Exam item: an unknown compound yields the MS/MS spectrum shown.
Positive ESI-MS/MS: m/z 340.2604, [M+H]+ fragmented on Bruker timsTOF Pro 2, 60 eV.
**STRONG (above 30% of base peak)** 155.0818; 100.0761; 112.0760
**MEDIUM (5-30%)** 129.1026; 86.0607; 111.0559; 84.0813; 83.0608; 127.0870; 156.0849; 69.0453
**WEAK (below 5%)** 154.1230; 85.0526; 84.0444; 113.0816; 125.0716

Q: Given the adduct [M+H]+, what is the neutral mass? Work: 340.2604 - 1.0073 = 339.2531 Da.
Note: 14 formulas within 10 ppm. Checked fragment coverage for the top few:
C11H33N9OS +0.7 ppm, 34%
C18H33N3O3 +2.7 ppm, 97%
C13H34ClN7O +5.3 ppm, 35%
C23H33NO -9.1 ppm, 39%
For C18H33N3O3, m/z 155.0818 corresponds to C7H11N2O2+; C23H33NO offers no such fragment.
Most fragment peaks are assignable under C18H33N3O3, so it is kept (+2.7 ppm, RDBE 4).
How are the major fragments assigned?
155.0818 C7H11N2O2+, loss of C11H23NO
129.1026 C6H13N2O+, loss of C12H21NO2
112.0760 C6H10NO+, loss of C12H24N2O2
100.0761 C5H10NO+, loss of C13H24N2O2; methylene-morpholinium
86.0607 C4H8NO+, loss of C14H26N2O2
Here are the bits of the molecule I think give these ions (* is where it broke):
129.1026 *NC(=O)N1CC(*)CC1C
86.0607 *N1CCOCC1
Name: 2-methyl-4-(morpholin-4-yl)-N-[2-(propan-2-yl)oxan-4-yl]pyrrolidine-1-carboxamide; Formula: C18H33N3O3; SMILES: CC(C)C1CC(NC(=O)N2CC(N3CCOCC3)CC2C)CCO1
